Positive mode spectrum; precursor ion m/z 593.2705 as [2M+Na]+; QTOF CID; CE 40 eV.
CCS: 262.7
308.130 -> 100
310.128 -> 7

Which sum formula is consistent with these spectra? C14H23NO3S
Which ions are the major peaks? 308.130 C14H23NNaO3S+
IHD? 4
